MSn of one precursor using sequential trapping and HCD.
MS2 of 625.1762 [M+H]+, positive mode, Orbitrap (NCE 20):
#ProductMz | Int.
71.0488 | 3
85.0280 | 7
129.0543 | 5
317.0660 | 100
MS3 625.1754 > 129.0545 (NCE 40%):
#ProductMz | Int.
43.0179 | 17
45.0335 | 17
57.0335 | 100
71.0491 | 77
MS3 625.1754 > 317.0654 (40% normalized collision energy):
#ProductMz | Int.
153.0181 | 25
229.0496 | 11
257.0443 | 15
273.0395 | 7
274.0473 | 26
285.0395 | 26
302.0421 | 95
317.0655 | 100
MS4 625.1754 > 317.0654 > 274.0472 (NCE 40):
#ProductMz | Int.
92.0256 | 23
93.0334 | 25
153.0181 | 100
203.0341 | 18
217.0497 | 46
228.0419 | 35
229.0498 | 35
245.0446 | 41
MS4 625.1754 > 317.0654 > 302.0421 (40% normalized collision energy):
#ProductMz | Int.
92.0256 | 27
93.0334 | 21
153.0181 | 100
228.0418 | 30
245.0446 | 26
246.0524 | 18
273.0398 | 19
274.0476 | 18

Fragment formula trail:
C28H33O16+ -(C22H24O13)-> C6H9O3+
C28H33O16+ -(C12H20O9)-> C16H13O7+ -(C2H3O)-> C14H10O6+
C28H33O16+ -(C12H20O9)-> C16H13O7+ -(CH3)-> C15H10O7+
Best-fit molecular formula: C28H32O16. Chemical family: Flavonoids / Flavonoid glycosides. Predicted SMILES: COc1cc(-c2oc3cc(O)cc(O)c3c(=O)c2OC2OC(COC3OC(C)C(O)C(O)C3O)C(O)C(O)C2O)ccc1O. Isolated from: Calendula officinalis, Ginkgo biloba and 45 more.
